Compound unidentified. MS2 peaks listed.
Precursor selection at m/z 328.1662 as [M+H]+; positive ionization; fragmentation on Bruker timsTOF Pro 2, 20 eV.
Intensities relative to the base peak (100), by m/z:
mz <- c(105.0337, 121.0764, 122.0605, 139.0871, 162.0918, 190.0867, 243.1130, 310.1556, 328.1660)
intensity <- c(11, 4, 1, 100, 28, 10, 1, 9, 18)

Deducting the [M+H]+ adduct from the precursor gives 328.1662 - 1.0073 = 327.1589 Da.
How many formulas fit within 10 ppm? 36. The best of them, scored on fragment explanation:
C11H21N9OS -0.2 ppm, 99%
C18H21N3O3 +1.9 ppm, 100%
C13H22ClN7O +4.5 ppm, 100%
C12H22N7O2P +5.1 ppm, 100%
C11H18FN9O2 +6.6 ppm, 100%
Tied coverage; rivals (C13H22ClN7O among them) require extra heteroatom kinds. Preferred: C18H21N3O3, +1.9 ppm, RDBE 10.
Formulas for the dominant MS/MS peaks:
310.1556 C18H20N3O2+, loss of water (H2O)
190.0867 C11H12NO2+, loss of C7H10N2O
162.0918 C10H12NO+, loss of C8H10N2O2
139.0871 C7H11N2O+, loss of C11H11NO2
121.0764 C7H9N2+, loss of C11H13NO3
105.0337 C7H5O+, loss of C11H17N3O2; benzoyl
Structural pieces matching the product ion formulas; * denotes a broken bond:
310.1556 *Cc1cccc(CNC(=O)C(CC)NC(=O)c2ccccc2)n1
190.0867 *C(=O)C(CC)NC(=O)c1ccccc1
162.0918 *C(CC)NC(=O)c1ccccc1
139.0871 *NCc1cccc(CO)n1
Matched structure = (2S)-N-{[6-(hydroxymethyl)pyridin-2-yl]methyl}-2-(phenylformamido)butanamide, C18H21N3O3, CCC(NC(=O)c1ccccc1)C(=O)NCc1cccc(CO)n1
